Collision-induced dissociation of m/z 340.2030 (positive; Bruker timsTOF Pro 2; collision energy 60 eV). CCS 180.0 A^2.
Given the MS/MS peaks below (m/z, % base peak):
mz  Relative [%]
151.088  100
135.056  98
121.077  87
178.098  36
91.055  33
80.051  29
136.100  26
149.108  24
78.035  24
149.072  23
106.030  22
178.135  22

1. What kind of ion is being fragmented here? [M+H]+
2. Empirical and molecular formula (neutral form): C20H25N3O2
3. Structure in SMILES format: CN(C)c1ccc(C(=O)N2CCC(OCc3ccccc3)CC2)cn1
